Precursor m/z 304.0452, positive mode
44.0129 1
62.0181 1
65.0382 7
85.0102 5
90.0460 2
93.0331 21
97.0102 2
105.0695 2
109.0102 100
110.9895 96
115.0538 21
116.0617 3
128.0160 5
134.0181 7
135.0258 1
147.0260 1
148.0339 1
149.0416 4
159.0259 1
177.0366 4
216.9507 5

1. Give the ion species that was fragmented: [M+H]+
2. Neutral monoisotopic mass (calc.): 303.0388
3. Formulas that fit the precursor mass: C8H10FN7OS2 (+2.3 ppm), C15H13NO2S2 (-2.8 ppm), C9H10ClN5O5 (+2.9 ppm); 29 CHNOPSFCl formulas within 5 ppm
4. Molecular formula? C15H13NO2S2
5. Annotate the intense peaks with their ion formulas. 177.0366 C10H9OS+, 134.0181 C8H6S+, 128.0160 C5H6NOS+, 110.9895 C5H3OS+, 109.0102 C6H5S+, 93.0331 C6H5O+, 85.0102 C4H5S+, 65.0382 C5H5+
6. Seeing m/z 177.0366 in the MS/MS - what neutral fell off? C5H5NOS
7. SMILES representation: O=C(NCC(c1ccsc1)c1ccco1)c1cccs1
8. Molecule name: N-[2-(furan-2-yl)-2-(thiophen-3-yl)ethyl]thiophene-2-carboxamide
9. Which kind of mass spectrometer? Orbitrap ID-X
10. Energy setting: NCE 60
